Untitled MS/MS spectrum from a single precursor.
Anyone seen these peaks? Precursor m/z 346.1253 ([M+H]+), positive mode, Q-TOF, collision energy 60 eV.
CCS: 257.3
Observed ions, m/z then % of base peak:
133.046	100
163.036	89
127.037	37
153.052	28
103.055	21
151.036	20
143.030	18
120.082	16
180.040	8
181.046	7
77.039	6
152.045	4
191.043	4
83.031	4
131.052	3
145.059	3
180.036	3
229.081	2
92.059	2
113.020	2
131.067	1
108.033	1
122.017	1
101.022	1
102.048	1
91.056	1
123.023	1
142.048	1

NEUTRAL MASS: 345.1176
FORMULA: C19H17F2NO3
GROUPS: carboxylic acid, amide, benzene ring, aryl fluoride
SMILES: O=C(O)C(CNC(=O)C1CC1c1cccc(F)c1F)c1ccccc1
